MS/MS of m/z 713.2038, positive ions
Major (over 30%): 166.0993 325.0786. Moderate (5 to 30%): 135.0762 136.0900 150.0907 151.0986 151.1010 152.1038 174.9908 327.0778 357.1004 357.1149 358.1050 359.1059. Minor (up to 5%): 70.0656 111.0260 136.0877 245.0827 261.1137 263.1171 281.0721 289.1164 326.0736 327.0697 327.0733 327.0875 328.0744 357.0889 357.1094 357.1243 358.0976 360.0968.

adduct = [2M+H]+
formula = C14H20N4O3S2
precursor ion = C28H41N8O6S4+
groups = methoxy; sulfonamide; thiophene
smiles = COCc1nc2n(n1)CCCC2NS(=O)(=O)c1cc(C)sc1C
instrument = Bruker timsTOF Pro 2
collision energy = 60 eV
ccs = 248.8
